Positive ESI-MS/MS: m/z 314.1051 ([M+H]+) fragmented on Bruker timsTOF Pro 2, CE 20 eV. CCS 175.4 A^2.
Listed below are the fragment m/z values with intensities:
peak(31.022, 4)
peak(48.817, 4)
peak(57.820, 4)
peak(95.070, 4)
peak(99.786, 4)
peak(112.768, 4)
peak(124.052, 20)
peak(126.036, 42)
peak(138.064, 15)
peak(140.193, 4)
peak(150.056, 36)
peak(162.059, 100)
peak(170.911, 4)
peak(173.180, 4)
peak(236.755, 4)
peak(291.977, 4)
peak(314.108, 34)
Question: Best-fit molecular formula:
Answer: C14H19NO5S
Question: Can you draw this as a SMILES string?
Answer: COc1ccc(OCC(=O)NCC2CCS(=O)(=O)C2)cc1
